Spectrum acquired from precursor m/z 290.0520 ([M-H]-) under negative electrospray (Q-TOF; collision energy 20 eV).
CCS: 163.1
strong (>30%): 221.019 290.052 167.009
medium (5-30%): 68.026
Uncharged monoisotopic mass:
291.0590
Proposed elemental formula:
C12H10FN5OS
Can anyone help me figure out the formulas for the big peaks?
221.019 C10H6FN2OS-, 167.009 C7H4FN2S-, 68.026 C2H2N3-
What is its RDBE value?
10
Structure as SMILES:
O=C(CCn1cncn1)Nc1nc2ccc(F)cc2s1
